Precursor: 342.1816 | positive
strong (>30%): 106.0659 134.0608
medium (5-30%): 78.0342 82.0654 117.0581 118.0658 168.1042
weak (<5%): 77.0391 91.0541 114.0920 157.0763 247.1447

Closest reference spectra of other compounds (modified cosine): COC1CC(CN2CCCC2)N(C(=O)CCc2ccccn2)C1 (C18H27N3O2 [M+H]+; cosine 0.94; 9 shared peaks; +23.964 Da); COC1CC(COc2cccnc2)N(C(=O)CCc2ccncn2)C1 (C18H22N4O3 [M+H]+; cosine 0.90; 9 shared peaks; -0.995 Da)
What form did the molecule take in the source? [M+H]+
What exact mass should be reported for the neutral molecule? 341.1739
Give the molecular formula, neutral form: C19H23N3O3
Formula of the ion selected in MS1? C19H24N3O3+
Anyone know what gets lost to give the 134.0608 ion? C11H16N2O2
Sum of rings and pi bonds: 10
Tentative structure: COC1CC(COc2cccnc2)N(C(=O)CCc2ccccn2)C1
Instrument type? Bruker timsTOF Pro 2
Energy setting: 60 eV
Collision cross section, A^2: 174.3
